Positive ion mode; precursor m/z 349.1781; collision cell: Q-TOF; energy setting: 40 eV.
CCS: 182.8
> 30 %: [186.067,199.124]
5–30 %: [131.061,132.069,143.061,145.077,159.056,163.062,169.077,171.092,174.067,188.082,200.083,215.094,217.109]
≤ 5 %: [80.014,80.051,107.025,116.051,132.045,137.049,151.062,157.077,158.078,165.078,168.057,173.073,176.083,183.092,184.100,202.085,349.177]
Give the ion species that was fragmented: [M+H]+
Deduce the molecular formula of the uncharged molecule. C19H20N6O
Which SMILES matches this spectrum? Cc1noc2ncnc(N3CCC(Cc4nc5ccccc5[nH]4)CC3)c12
